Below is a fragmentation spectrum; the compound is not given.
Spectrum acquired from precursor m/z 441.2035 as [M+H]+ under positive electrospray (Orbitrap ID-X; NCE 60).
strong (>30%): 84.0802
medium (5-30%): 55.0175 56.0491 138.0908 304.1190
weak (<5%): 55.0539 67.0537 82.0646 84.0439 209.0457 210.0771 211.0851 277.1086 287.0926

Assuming [M+H]+, subtracting the adduct gives 441.2035 - 1.0073 = 440.1962 Da for the neutral.
85 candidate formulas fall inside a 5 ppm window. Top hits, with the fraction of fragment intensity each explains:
C25H24N6O2 +0.3 ppm, 100%
C17H25F5N6O2 +0.7 ppm, 99%
C21H29FN2O7 +0.8 ppm, 100%
C22H33FN2O2S2 -1.2 ppm, 100%
C18H30F2N2O8 -1.8 ppm, 99%
Tie-break: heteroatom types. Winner C25H24N6O2 (+0.3 ppm, RDBE 17); runner-up C21H29FN2O7 needs more element kinds.
Can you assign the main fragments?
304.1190 C17H14N5O+, loss of C8H11NO
138.0908 C8H12NO+, loss of C17H13N5O
84.0802 C5H10N+, loss of C20H15N5O2; tetrahydropyridinium (piperidine type)
56.0491 C3H6N+, loss of C22H19N5O2
55.0175 C3H3O+, loss of C22H22N6O
Candidate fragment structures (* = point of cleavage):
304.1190 *n1nc(-c2ccc(Oc3ccccc3)cc2)c2c(N)ncnc21
138.0908 *C1CCCN(C(=O)C=C)C1
84.0802 *C1CCCN(*)C1
55.0175 *C(=O)C=C
Class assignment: Diphenylethers
Verdict: Ibrutinib, formula C25H24N6O2, SMILES C=CC(=O)N1CCCC(n2nc(-c3ccc(Oc4ccccc4)cc3)c3c(N)ncnc32)C1.
